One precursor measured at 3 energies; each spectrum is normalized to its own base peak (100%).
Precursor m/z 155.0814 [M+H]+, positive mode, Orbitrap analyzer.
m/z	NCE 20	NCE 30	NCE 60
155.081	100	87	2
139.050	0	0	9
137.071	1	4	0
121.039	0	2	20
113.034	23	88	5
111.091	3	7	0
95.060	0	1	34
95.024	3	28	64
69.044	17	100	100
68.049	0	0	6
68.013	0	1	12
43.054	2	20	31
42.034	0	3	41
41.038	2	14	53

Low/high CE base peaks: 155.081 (C7H11N2O2+) / 69.044 (C3H5N2+).
Major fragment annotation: 121.039 C6H5N2O+, 113.034 C4H5N2O2+, 95.060 C5H7N2+, 95.024 C4H3N2O+, 69.044 C3H5N2+, 43.054 C3H7+, 41.038 C3H5+
Based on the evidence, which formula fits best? C7H10N2O2
Which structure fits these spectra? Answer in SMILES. CC(C)c1[nH]ncc1C(=O)O
